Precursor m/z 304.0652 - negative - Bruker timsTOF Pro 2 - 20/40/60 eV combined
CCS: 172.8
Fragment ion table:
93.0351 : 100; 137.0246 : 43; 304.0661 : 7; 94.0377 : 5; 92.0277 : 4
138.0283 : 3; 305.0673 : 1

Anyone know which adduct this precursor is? [M-H]-. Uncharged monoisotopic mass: 305.0722. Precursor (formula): C15H14NO4S-. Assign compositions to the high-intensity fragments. 137.0246 C7H5O3-, 93.0351 C6H5O-, 92.0277 C6H4O-. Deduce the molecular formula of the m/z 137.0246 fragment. C7H5O3-. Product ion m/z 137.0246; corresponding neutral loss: C8H9NOS. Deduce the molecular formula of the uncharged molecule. C15H15NO4S. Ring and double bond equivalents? 9. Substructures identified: carboxylic acid, amide, benzene ring, thiophene. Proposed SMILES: Cc1cscc1C(=O)NCCOc1ccc(C(=O)O)cc1.
